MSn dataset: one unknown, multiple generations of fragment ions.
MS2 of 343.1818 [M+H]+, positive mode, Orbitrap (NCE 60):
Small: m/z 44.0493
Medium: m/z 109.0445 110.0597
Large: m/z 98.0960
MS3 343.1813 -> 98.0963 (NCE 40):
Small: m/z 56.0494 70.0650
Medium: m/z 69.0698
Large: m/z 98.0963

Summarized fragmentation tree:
C20H24FN2O2+ -(C14H12FNO2)-> C6H12N+
What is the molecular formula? C20H23FN2O2
Compound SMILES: Cc1cccnc1OCC1CCN(C(=O)Cc2ccc(F)cc2)CC1
